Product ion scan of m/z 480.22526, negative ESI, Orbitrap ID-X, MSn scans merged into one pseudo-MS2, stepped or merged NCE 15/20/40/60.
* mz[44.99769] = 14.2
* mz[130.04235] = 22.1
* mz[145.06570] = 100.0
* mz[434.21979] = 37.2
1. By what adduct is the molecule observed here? [M+HCOO]-
2. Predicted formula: C24H29N5O3
3. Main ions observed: 434.21979 C24H28N5O3-; 145.06570 C10H9O-; 130.04235 C9H6O-
4. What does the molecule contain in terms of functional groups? amide; benzene ring; piperidine; morpholine; furan; pyrimidine
5. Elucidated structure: CCc1ccc2occ(C(=O)NC3CCCN(c4cc(N5CCOCC5)ncn4)C3)c2c1
